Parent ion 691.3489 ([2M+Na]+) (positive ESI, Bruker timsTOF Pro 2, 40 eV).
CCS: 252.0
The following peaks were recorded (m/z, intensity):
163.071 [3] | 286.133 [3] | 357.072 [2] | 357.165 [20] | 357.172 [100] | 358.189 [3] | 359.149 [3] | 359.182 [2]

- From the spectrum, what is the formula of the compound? C17H23FN4O2
- Key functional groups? urea, benzene ring, pyrrolidine, aryl fluoride
- Annotation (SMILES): CCNC(=O)N1CCC(NC(=O)NC2CCc3ccc(F)cc32)C1
